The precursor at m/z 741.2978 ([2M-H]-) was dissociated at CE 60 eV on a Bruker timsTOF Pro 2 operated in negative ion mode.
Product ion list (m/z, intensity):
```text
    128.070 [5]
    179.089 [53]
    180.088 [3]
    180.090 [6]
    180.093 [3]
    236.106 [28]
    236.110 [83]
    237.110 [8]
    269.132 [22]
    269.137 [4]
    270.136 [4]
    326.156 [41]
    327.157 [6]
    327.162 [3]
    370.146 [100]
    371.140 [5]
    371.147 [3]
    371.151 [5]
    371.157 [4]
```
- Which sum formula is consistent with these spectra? C21H22FNO4
- What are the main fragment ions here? 370.146 C21H21FNO4-; 326.156 C20H21FNO2-
- Which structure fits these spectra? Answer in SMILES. CN(Cc1ccc(C(=O)O)cc1)C(=O)C1(c2ccc(F)cc2)CCOCC1
